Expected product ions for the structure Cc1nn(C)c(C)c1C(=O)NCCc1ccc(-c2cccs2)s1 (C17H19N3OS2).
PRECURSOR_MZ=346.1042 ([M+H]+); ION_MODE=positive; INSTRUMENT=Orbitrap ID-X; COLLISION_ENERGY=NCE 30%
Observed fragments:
111.092 (93), 137.071 (999), 154.098 (44), 193.014 (378), 346.104 (99)
